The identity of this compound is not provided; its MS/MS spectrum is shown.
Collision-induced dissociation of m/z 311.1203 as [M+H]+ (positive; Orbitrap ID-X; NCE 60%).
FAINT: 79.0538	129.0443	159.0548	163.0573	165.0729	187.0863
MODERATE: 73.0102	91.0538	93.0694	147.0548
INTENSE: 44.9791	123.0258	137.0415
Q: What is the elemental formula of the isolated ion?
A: C18H19N2OS+
Q: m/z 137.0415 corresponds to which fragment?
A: C8H9S+
Q: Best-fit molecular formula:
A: C18H18N2OS
Q: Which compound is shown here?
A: 3-{3-[(4-methylphenyl)sulfanyl]propyl}-4(3H)-quinazolinone
Q: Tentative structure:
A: Cc1ccc(SCCCn2cnc3ccccc3c2=O)cc1
